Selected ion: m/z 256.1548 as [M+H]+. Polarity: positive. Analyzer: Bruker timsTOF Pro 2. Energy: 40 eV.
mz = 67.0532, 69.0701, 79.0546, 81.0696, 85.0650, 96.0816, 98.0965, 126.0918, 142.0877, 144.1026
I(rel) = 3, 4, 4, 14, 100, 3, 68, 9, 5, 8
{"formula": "C13H21NO4", "smiles": "O1CCC(C)C1C(=O)N1CC(C)C(C)(C(=O)O)C1", "name": "rac-(3R,4R)-3,4-dimethyl-1-(3-methyloxolane-2-carbonyl)pyrrolidine-3-carboxylic acid"}
